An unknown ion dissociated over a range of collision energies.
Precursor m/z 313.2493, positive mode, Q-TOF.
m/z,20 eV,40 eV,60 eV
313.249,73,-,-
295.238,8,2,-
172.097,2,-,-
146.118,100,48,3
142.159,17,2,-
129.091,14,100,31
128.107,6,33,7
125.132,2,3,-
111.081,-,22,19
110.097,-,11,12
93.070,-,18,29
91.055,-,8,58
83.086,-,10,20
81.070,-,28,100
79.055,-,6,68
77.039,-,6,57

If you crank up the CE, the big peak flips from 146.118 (C7H16NO2+) to 81.070 (C6H9+).
1. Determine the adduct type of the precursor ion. [M+H]+
2. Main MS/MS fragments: 146.118 C7H16NO2+, 142.159 C9H20N+, 129.091 C7H13O2+, 128.107 C7H14NO+, 111.081 C7H11O+, 110.097 C7H12N+, 93.070 C7H9+, 91.055 C7H7+
3. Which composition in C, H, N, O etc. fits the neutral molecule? C17H32N2O3
4. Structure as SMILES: C1COCCC1(CO)CNC(=O)NCC1(CC)CCCCC1
